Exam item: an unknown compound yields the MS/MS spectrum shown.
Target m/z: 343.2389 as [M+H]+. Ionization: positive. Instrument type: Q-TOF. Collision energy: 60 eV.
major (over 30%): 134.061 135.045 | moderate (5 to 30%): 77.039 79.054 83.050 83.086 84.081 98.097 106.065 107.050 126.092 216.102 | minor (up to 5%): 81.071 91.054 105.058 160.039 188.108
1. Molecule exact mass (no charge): 342.2307
2. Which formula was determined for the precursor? C21H31N2O2+
3. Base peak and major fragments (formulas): 216.102 C13H14NO2+, 134.061 C8H8NO+, 107.050 C7H7O+, 106.065 C7H8N+, 98.097 C6H12N+, 84.081 C5H10N+, 83.086 C6H11+, 77.039 C6H5+
4. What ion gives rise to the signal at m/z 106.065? C7H8N+
5. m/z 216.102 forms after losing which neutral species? C8H17N
6. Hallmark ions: 84.081 = tetrahydropyridinium (piperidine type); 77.039 = phenyl
7. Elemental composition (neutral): C21H30N2O2
8. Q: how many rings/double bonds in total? 8
9. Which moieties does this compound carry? amide; benzene ring; piperidine
10. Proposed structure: CCC1(C(=O)Nc2ccc(C(=O)N3CCCC(C)C3)cc2C)CCC1
